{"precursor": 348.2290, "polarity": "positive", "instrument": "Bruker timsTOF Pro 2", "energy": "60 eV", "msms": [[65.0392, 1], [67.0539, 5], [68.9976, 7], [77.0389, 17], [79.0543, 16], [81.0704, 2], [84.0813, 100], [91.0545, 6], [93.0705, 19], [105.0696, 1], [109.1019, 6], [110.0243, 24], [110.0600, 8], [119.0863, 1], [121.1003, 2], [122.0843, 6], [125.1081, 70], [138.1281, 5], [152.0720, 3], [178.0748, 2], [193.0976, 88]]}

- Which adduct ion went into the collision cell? [M+H]+
- What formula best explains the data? C19H29N3O3
- Proposed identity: 5-(4a-hydroxy-decahydroisoquinoline-2-carbonyl)-2-tert-butyl-6-methyl-3,4-dihydropyrimidin-4-one
- What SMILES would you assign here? Cc1nc(C(C)(C)C)[nH]c(=O)c1C(=O)N1CCC2(O)CCCCC2C1
